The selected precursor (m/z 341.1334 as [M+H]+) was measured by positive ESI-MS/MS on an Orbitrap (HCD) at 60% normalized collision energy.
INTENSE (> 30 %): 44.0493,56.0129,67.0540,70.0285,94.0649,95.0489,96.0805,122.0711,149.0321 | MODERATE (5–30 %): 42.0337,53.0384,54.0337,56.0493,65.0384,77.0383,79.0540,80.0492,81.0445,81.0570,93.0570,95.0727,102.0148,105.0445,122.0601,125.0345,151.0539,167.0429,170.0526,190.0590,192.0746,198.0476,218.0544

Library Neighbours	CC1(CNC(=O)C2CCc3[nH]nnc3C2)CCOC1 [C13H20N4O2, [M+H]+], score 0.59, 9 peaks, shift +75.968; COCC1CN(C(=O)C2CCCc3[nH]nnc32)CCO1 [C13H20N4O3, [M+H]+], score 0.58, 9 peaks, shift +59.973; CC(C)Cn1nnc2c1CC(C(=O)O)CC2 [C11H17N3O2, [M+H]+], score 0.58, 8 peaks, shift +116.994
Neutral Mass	340.1259
Formula	C14H15F3N6O
Rdbe	9
Smiles	O=C(C1CCc2n[nH]nc2C1)N1CCn2c(cnc2C(F)(F)F)C1
